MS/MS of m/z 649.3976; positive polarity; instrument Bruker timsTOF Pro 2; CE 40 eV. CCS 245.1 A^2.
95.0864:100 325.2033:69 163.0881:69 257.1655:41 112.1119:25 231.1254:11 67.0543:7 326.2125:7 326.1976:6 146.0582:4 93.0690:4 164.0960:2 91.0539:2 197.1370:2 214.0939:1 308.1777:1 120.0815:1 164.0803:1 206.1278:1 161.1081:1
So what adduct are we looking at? [2M+H]+
Determine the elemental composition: C19H24N4O
What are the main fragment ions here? 325.2033 C19H25N4O+, 257.1655 C16H21N2O+, 163.0881 C9H11N2O+, 112.1119 C7H14N+, 95.0864 C7H11+
Substructure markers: 91.0539 = benzyl/tropylium
Resolved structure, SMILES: O=C(NCc1ccc(Cn2cccn2)cc1)NC(C1CC1)C1CC1
